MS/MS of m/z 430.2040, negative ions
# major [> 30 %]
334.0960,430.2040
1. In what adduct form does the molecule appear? [M+Cl]-
2. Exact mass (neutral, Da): 395.2355
3. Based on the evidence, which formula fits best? C19H33N5O2S
4. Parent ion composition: C19H33ClN5O2S-
5. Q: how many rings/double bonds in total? 6
6. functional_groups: tertiary amine, urea, morpholine
7. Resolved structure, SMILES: CC(C)(C)c1nnc(CNC(=O)NCC2(N3CCOCC3)CCCCC2)s1
8. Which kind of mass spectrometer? Orbitrap ID-X
9. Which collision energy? NCE 20%
